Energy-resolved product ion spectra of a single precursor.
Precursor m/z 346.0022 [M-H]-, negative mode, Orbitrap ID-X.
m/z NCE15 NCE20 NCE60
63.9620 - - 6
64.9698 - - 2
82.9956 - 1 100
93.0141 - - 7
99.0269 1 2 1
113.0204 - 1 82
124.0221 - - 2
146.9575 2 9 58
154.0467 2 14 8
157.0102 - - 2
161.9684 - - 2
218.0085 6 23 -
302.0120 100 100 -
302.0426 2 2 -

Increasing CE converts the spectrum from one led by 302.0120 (C12H10F2NO2S2-) to one led by 82.9956 (C4H3S-).
So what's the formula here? C13H11F2NO4S2
Tentative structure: CC(NS(=O)(=O)c1ccsc1C(=O)O)c1ccc(F)c(F)c1
